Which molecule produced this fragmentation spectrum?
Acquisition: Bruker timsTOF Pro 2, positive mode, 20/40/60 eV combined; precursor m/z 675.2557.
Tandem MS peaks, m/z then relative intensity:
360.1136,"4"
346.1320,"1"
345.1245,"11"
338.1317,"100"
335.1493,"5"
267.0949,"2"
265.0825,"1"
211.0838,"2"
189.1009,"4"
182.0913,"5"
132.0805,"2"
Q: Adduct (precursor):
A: [2M+H]+
Q: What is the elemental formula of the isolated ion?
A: C32H35F4N6O6+
Q: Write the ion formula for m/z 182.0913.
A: C8H12N3O2+
Q: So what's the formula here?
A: C16H17F2N3O3
Q: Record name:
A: 6-[2-(3,4-difluorophenyl)morpholin-4-yl]-2-(methoxymethyl)pyrimidin-4-ol
Q: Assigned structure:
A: c1c(O)nc(COC)nc1N1CCOC(c2ccc(F)c(F)c2)C1
